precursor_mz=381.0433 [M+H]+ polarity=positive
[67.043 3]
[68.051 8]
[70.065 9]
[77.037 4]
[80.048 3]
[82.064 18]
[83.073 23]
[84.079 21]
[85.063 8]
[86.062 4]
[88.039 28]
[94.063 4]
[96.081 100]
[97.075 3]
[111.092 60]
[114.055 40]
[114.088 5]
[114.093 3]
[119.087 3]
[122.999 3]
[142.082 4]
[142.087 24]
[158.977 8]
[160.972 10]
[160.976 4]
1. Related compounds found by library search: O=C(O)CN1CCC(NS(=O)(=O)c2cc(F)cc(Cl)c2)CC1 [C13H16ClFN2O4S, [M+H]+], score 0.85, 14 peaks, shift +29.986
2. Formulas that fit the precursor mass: C14H18Cl2N2O4S (-1.1 ppm), C16H14ClF4O2P (+1.1 ppm), C12H15F2N4O2PS2 (+4.8 ppm); 196 CHNOPSFCl formulas within 10 ppm
3. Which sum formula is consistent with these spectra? C14H18Cl2N2O4S
4. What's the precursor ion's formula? C14H19Cl2N2O4S+
5. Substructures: carboxylic acid, tertiary amine, sulfonamide, benzene ring, piperidine, aryl chloride
6. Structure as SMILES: Cc1ccc(Cl)c(S(=O)(=O)NC2CCN(CC(=O)O)CC2)c1Cl
7. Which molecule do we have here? 2-[4-(2,6-dichloro-3-methylbenzenesulfonamido)piperidin-1-yl]acetic acid
8. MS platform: Bruker timsTOF Pro 2
9. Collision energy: 60 eV
10. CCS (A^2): 178.5
